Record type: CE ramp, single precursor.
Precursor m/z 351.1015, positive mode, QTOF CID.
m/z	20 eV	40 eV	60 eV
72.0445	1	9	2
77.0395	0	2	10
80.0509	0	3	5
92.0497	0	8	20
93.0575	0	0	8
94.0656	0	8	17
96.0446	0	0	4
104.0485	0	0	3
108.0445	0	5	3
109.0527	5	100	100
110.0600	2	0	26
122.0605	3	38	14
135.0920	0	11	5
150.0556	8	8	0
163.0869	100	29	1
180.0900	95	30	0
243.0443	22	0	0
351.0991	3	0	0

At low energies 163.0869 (C9H11N2O+) dominates the spectrum; 109.0527 (C6H7NO+) does so at high energies.
Q: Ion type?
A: [M+H]+
Q: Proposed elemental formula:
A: C16H18N2O5S
Q: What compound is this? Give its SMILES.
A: CNC(=O)COc1cccc(NS(=O)(=O)c2cc(C)ccc2O)c1
